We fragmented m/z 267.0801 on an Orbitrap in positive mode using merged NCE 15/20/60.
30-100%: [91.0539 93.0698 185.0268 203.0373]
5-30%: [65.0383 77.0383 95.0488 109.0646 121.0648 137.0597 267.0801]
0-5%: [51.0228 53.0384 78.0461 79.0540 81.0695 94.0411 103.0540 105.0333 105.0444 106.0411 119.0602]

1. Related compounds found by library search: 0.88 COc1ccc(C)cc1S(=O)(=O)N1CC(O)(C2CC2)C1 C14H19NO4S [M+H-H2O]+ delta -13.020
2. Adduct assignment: [M+H]+
3. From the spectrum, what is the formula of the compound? C12H14N2O3S
4. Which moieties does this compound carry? methoxy, benzene ring, pyrazole
5. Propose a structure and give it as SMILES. COc1ccc(C)cc1S(=O)(=O)n1ccc(C)n1
